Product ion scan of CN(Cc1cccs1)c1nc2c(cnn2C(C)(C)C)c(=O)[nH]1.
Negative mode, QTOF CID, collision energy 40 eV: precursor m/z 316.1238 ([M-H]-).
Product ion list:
m/z = 82.9960 i = 3 id = C4H3S-
m/z = 133.0152 i = 8 id = C5HN4O-
m/z = 135.0318 i = 9 id = C5H3N4O-
m/z = 162.0419 i = 3 id = C6H4N5O-
m/z = 163.0499 i = 24 id = C6H5N5O-
m/z = 164.0580 i = 67 id = C6H6N5O-
m/z = 176.0573 i = 8 id = C7H6N5O-
m/z = 191.0919 i = 2
m/z = 220.1206 i = 100 id = C10H14N5O-
m/z = 232.1205 i = 15 id = C11H14N5O-
m/z = 244.0296 i = 13 id = C10H6N5OS-
m/z = 260.0603 i = 8 id = C11H10N5OS-
m/z = 286.0915 i = 5 id = C14H14N4OS-
m/z = 316.1256 i = 7 id = C15H18N5OS-
CCS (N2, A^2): 178.7
